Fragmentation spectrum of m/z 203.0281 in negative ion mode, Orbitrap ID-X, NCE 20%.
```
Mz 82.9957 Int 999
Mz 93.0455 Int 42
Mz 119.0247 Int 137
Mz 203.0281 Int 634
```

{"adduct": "[M-H]-", "candidate_formulas": "C9H10ClFO2 (+0.2 ppm), C8H10FO3P (+1.1 ppm), C10H8N2OS (-1.8 ppm), C5H8F4N2S (+4.6 ppm); 8 CHNOPSFCl formulas within 5 ppm", "formula": "C10H8N2OS", "fragments": "119.0247 C6H3N2O-; 93.0455 C5H5N2-; 82.9957 C4H3S-", "class": "Thiophenes / Thiophene carboxylic acids and derivatives", "smiles": "O=C(Nc1cccnc1)c1cccs1"}
